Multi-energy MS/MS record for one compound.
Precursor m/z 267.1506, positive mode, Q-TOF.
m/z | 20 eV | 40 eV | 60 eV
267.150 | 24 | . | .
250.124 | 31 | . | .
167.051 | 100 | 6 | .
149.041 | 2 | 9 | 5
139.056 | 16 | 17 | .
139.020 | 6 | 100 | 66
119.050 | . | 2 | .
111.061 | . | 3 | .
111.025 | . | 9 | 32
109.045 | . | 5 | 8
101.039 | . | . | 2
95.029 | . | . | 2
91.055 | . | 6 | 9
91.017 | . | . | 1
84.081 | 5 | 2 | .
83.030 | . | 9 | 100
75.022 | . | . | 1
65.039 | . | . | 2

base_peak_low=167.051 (C9H8FO2+); base_peak_high=83.030 (C5H4F+)
adduct	[M+H]+
fragments	250.124 C14H17FNO2+; 167.051 C9H8FO2+; 139.056 C8H8FO+; 139.020 C7H4FO2+; 111.025 C6H4FO+; 83.030 C5H4F+
formula	C14H19FN2O2
name	1-(2-ethoxy-3-fluorobenzoyl)piperidin-3-amine
smiles	CCOc1c(F)cccc1C(=O)N1CCCC(N)C1
